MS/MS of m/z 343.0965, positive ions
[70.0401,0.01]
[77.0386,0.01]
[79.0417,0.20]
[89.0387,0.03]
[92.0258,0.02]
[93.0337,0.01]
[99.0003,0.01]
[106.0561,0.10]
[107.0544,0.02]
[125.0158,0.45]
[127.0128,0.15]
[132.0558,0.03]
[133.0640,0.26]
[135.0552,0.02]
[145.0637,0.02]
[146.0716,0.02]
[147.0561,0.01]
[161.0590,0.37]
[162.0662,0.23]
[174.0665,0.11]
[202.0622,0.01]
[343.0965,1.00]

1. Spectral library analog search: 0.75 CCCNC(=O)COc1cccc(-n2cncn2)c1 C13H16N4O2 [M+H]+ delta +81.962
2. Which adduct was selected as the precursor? [M+H]+
3. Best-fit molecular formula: C17H15ClN4O2
4. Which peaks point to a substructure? 125.0158 = chlorobenzyl
5. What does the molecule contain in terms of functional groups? amide; benzene ring; aryl chloride
6. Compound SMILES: O=C(COc1cccc(-n2cncn2)c1)NCc1ccc(Cl)cc1
7. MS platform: Bruker timsTOF Pro 2
8. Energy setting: 20/40/60 eV combined
9. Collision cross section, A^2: 168.8
